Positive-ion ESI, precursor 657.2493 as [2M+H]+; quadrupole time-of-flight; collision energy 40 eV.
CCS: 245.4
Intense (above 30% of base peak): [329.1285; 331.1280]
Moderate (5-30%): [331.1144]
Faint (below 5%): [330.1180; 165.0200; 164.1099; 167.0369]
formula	C16H17ClN6
smiles	Clc1ccc2nc(CN3CCn4c(nnc4C4CC4)C3)cn2c1
